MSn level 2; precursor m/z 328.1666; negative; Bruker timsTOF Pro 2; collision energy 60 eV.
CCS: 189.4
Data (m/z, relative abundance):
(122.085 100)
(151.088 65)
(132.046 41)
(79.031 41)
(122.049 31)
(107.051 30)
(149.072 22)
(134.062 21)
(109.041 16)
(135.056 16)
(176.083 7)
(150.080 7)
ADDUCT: [M-H]-
PRECURSOR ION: C18H22N3O3-
FORMULA: C18H23N3O3
RDBE: 9
GROUPS: amide, methoxy, benzene ring, pyrimidine
NAME: N-[(2-methoxy-4-methylphenyl)methyl]-4-methyl-6-oxo-2-(propan-2-yl)-1,6-dihydropyrimidine-5-carboxamide
SMILES: COc1cc(C)ccc1CNC(=O)c1c(C)nc(C(C)C)[nH]c1=O
